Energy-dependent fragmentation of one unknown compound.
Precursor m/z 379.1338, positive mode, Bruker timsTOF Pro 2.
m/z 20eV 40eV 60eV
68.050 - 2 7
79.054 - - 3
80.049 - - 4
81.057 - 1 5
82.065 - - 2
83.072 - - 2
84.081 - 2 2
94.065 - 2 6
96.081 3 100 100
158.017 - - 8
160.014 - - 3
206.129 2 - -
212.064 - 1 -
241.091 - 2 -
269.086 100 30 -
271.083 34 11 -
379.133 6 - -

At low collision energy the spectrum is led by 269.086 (C13H15ClFN2O+); at high energy, 96.081 (C6H10N+) takes over.
Precursor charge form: [M+H]+. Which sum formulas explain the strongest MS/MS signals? 269.086 C13H15ClFN2O+, 96.081 C6H10N+. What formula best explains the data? C18H20ClFN4O2. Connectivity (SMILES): O=C(CN1CCCCC1c1noc(C2CC2)n1)Nc1cc(Cl)ccc1F. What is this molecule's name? N-(5-chloro-2-fluorophenyl)-2-[2-(5-cyclopropyl-1,2,4-oxadiazol-3-yl)piperidin-1-yl]acetamide.
